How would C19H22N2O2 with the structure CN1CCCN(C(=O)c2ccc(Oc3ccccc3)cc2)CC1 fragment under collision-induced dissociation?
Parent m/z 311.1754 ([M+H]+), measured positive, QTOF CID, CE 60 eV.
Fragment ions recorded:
#m/z	RelativeIntensity	ion
77.0387	3.8	C6H5+
115.0545	90.3
121.0287	3.7	C7H5O2+
139.0550	2.1	C11H7+
141.0703	100.0	C11H9+
168.0572	6.7	C12H8O+
169.0648	4.3	C12H9O+
197.0608	21.4	C13H9O2+
Ion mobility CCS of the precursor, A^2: 181.7
